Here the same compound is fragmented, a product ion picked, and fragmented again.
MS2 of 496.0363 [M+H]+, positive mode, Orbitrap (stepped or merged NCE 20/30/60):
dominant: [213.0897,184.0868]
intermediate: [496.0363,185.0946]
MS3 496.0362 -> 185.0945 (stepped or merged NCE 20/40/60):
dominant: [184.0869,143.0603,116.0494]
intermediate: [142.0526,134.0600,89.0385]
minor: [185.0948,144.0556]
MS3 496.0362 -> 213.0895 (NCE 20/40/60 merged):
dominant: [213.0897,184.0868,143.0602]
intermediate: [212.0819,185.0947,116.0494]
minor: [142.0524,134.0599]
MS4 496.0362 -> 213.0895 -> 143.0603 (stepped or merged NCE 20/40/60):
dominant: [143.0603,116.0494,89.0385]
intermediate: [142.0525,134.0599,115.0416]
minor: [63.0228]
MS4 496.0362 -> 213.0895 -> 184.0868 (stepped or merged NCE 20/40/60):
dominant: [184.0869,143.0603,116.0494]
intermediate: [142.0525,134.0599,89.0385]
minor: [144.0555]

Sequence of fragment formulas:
C16H11F9N3O3S+ -(C5F9O3S)-> C11H11N3+
C16H11F9N3O3S+ -(C4F9O2S)-> C12H11N3O+ -(C3H4NO)-> C9H7N2+
C16H11F9N3O3S+ -(C4F9O2S)-> C12H11N3O+ -(CHO)-> C11H10N3+
1. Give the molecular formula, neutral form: C16H10F9N3O3S
2. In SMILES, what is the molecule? Cc1nnc2n1-c1ccccc1C(OS(=O)(=O)C(F)(F)C(F)(F)C(F)(F)C(F)(F)F)=CC2
